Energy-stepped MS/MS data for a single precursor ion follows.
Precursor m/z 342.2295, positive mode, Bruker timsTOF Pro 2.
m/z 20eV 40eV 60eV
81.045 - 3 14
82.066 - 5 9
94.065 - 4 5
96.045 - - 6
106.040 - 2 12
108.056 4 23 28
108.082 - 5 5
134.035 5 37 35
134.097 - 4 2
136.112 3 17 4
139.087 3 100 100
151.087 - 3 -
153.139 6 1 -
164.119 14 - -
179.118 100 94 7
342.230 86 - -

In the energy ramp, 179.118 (C10H15N2O+) starts as the base peak and 139.087 (C7H11N2O+) ends as it.
Identify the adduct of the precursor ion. [M+H]+. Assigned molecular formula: C19H27N5O. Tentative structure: C1CN(CCC#C)CCC1NC(=O)Nc1cc(C#N)cn1C(C)(C)C.
